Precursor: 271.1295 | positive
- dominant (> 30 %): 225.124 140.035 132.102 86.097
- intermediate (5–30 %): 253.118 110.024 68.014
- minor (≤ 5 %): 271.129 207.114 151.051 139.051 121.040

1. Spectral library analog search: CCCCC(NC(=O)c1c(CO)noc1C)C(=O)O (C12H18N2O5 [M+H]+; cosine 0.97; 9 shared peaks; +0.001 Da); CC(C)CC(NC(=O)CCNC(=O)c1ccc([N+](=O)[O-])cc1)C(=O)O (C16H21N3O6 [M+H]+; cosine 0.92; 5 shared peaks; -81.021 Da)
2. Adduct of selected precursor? [M+H]+
3. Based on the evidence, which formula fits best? C12H18N2O5
4. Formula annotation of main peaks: 140.035 C6H6NO3+; 132.102 C6H14NO2+; 86.097 C5H12N+
5. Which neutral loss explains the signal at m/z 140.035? C6H13NO2
6. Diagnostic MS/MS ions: 86.097 = leucine/isoleucine immonium
7. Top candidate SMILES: Cc1onc(CO)c1C(=O)NC(CC(C)C)C(=O)O
8. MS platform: Bruker timsTOF Pro 2
9. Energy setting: 20/40/60 eV combined
10. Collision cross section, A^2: 160.7
